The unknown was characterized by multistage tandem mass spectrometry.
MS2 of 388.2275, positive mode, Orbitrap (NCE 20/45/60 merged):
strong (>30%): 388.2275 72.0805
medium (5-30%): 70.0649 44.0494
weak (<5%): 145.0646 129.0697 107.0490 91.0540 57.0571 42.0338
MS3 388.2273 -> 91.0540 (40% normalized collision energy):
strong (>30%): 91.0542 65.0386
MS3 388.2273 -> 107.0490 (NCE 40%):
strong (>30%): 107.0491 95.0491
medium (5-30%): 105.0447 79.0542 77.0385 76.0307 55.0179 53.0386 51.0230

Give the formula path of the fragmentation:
C26H30NO2+ -(C19H23NO2)-> C7H7+
C26H30NO2+ -(C19H23NO)-> C7H7O+
Question: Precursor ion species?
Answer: [M+H]+
Question: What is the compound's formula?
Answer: C26H29NO2
Question: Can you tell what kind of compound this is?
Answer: Phenylpropanoids and polyketides / Stilbenes
Question: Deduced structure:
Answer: CCC(=C(c1ccc(O)cc1)c1ccc(OCCN(C)C)cc1)c1ccccc1
Question: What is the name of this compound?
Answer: 4-Hydroxytamoxifen
Question: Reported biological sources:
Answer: Penicillium aurantiacobrunneum
